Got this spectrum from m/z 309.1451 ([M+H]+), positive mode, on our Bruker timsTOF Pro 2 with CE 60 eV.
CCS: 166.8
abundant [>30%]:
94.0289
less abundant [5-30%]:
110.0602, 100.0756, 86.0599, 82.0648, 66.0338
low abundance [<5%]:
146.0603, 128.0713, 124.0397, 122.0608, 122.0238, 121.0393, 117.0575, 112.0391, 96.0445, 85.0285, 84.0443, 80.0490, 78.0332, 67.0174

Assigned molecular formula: C15H20N2O5
Proposed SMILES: CC(C)Oc1cccnc1C(=O)N1CCOC(CC(=O)O)C1
